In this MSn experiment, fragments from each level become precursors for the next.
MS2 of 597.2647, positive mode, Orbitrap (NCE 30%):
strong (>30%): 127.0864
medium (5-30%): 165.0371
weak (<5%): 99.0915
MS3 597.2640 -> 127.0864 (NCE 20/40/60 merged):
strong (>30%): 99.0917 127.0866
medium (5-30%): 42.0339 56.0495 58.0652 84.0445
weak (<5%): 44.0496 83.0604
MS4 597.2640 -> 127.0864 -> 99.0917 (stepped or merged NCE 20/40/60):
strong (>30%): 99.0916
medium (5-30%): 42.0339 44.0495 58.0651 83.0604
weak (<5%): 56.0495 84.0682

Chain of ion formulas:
C33H37N6O3S+ -(C27H26N4O2S)-> C6H11N2O+ -(CO)-> C5H11N2+
{"adduct": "[M+H]+", "formula": "C33H36N6O3S", "smiles": "Cc1c(NC(=O)c2cc3c(s2)CCCC3)cccc1-c1cn(C)c(=O)c(Nc2ccc(C3C(=O)N(C)CCN3C)cc2)n1"}
